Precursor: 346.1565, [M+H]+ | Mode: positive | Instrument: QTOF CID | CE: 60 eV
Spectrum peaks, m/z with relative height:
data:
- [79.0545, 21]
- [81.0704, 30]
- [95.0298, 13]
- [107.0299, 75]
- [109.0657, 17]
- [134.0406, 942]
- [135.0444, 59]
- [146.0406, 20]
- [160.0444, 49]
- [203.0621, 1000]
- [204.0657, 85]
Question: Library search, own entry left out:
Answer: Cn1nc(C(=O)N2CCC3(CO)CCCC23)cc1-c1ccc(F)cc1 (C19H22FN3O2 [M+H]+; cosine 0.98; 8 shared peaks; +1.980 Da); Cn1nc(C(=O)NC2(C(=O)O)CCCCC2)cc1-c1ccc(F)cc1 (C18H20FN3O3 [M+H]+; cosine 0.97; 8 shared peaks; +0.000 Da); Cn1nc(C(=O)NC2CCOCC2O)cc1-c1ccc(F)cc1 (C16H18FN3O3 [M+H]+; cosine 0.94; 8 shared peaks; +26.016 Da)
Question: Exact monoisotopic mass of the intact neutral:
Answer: 345.1489
Question: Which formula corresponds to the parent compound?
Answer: C18H20FN3O3
Question: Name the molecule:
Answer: 2-{1-[5-(4-fluorophenyl)-1-methyl-1H-pyrazole-3-amido]cyclopentyl}acetic acid
Question: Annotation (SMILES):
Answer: Cn1nc(C(=O)NC2(CC(=O)O)CCCC2)cc1-c1ccc(F)cc1
